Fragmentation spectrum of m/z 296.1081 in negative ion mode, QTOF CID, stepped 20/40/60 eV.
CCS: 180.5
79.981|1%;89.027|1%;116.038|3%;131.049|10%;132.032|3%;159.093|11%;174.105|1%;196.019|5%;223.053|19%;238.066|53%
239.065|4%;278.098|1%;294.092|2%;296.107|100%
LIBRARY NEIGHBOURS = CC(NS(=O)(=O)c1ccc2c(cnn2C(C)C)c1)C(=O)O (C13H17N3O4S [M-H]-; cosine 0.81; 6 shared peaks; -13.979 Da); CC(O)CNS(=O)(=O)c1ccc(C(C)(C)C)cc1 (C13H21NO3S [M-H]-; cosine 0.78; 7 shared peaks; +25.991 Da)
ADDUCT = [M-H]-
FORMULA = C13H19N3O3S
FRAGMENTS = 238.066 C10H12N3O2S-; 223.053 C10H11N2O2S-; 196.019 C7H6N3O2S-; 159.093 C10H11N2-; 116.038 C7H4N2-
SMILES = CC(O)CNS(=O)(=O)c1ccc2c(cnn2C(C)C)c1
